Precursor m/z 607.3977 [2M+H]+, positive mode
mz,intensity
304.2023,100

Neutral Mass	303.1947
Formula	C17H25N3O2
Instrument	Bruker timsTOF Pro 2
Collision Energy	20 eV
Ccs	238.6
